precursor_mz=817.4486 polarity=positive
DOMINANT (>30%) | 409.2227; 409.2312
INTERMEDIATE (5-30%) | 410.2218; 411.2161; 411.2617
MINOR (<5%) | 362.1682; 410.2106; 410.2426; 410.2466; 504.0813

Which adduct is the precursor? [2M+H]+. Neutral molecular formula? C20H32N4O3S. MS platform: Bruker timsTOF Pro 2. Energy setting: 20 eV. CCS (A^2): 271.6.
